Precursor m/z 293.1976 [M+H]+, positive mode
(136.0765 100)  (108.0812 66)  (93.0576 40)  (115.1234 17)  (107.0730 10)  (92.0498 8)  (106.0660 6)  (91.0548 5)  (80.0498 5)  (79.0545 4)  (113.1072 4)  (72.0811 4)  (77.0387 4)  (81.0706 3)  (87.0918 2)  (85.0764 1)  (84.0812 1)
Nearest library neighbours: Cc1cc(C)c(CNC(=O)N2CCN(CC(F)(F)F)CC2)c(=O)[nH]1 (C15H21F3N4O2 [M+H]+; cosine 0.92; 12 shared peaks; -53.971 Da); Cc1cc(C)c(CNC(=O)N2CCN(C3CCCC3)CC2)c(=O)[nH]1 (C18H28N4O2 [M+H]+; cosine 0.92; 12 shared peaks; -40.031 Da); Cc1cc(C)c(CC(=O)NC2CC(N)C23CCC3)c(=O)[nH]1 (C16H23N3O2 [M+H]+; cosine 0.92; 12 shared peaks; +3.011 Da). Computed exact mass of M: 292.1899. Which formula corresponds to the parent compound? C15H24N4O2. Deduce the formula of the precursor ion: C15H25N4O2+. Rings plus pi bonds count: 6. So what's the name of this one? N-[(4,6-dimethyl-2-oxo-1,2-dihydropyridin-3-yl)methyl]-4-ethylpiperazine-1-carboxamide. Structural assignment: CCN1CCN(C(=O)NCc2c(C)cc(C)[nH]c2=O)CC1. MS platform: Bruker timsTOF Pro 2. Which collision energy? 60 eV. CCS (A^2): 173.4.
